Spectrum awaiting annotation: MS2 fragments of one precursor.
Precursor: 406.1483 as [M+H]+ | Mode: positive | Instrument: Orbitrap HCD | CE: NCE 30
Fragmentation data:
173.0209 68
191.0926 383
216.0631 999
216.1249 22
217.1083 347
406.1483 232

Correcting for [M+H]+, the parent compound comes out at 406.1483 - 1.0073 = 405.1410 Da.
formula_candidates=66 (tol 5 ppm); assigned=C19H18F3N5O2; error=-0.6 ppm; rdbe=12
Proposed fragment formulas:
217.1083 C11H13N4O+, loss of C8H6F3NO
216.0631 C10H9F3NO+, loss of C9H10N4O
191.0926 C9H11N4O+, loss of C10H8F3NO
173.0209 C8H4F3O+, loss of C11H15N5O
Annotation: Cc1cc(C)n(-c2ccc(=O)n(CCNC(=O)c3cccc(C(F)(F)F)c3)n2)n1, C19H18F3N5O2
